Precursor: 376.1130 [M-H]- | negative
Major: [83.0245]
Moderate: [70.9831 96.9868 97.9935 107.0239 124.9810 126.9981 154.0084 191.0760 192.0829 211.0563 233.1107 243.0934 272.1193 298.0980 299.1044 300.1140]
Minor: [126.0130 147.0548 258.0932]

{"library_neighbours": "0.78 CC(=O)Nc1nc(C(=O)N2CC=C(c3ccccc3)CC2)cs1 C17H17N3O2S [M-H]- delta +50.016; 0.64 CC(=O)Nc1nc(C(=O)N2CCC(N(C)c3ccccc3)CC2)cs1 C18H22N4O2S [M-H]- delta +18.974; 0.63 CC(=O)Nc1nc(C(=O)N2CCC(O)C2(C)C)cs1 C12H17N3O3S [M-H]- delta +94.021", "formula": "C21H19N3O2S", "groups": "amide; benzene ring; thiazole", "smiles": "CC(=O)Nc1nc(C(=O)N2CC=C(c3cccc4ccccc34)CC2)cs1", "instrument": "Bruker timsTOF Pro 2", "collision_energy": "60 eV", "ccs": "199.0"}
